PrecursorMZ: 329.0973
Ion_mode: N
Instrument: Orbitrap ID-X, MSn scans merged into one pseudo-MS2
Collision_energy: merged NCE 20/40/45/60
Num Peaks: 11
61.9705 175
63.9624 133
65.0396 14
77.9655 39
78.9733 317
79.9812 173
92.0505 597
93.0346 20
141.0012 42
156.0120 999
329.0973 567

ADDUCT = [M-H]-
FORMULA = C17H18N2O3S
SMILES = c1(S(=O)(=O)NCC2CC(=O)N(c3ccccc3)C2)ccccc1
